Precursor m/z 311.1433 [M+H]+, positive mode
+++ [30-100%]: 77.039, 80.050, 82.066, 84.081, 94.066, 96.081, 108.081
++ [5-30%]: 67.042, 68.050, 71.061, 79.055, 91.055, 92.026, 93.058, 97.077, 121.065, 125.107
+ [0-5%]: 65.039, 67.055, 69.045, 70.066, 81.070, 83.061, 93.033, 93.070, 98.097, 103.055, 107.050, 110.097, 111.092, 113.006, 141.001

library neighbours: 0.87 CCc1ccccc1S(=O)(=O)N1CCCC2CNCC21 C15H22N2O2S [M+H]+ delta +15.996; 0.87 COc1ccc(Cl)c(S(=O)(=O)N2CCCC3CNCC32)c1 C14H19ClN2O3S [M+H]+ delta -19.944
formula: C15H22N2O3S
diagnostic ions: 84.081 = tetrahydropyridinium (piperidine type); 77.039 = phenyl
rdbe: 6
groups: secondary amine; sulfonamide; benzene ring; piperidine; pyrrolidine
smiles: CCOc1cccc(S(=O)(=O)N2CCCC3CNCC32)c1
instrument: Bruker timsTOF Pro 2
collision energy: 60 eV
ccs: 175.0
